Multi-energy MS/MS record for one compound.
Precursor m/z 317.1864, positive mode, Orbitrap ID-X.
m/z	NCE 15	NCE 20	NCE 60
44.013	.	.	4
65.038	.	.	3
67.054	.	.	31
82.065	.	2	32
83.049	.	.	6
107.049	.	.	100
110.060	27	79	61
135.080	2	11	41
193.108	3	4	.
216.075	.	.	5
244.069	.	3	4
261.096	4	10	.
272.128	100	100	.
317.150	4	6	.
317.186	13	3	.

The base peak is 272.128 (C16H18NO3+) when the collision energy is low and 107.049 (C7H7O+) when it is high.
{"adduct": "[M+H]+", "fragments": "272.128 C16H18NO3+; 135.080 C9H11O+; 110.060 C6H8NO+; 107.049 C7H7O+; 82.065 C5H8N+; 67.054 C5H7+", "formula": "C18H24N2O3", "smiles": "CN(C)C(CNC(=O)Cc1ccc(OCC)cc1)c1ccco1"}
